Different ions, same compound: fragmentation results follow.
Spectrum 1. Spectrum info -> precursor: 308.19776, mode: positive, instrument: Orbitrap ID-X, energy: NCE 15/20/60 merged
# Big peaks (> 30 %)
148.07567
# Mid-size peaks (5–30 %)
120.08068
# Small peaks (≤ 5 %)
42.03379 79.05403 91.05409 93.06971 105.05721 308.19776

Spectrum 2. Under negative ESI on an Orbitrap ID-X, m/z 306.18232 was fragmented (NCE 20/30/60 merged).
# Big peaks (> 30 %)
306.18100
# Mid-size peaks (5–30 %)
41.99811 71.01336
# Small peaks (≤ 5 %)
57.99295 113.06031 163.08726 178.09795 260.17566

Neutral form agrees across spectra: 307.1905 from 308.19776 as [M+H]+; 307.1896 from 306.18232 as [M-H]-.
Formula	C16H25N3O3
Fragments	from the [M+H]+ precursor, 148.07567 C9H10NO+; 120.08068 C8H10N+; 79.05403 C6H7+; 42.03379 C2H4N+
Smiles	CN(C)c1ccc(C(=O)NCCCCCCC(=O)NO)cc1
